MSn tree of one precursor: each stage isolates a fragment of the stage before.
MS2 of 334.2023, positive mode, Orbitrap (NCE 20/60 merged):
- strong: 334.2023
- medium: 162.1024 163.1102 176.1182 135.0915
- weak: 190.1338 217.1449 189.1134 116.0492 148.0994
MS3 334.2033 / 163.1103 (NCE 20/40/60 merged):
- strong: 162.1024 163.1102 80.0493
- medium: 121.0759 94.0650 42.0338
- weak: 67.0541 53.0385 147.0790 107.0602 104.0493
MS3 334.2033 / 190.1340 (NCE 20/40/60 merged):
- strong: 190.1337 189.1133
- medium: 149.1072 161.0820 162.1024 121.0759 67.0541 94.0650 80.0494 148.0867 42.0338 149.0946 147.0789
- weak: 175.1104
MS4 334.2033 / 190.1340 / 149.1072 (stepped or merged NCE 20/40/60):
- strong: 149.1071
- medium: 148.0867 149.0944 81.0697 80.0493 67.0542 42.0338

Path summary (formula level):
C20H24N5+, minus C11H11N2 gives C9H13N3+
C20H24N5+, minus C9H8N2 gives C11H16N3+, minus C2H3N gives C9H13N2+
adduct: [M+H]+
formula: C20H23N5
smiles: Cc1nc2c(c(N3CCN(Cc4ccc(C#N)cc4)CC3)n1)CCC2
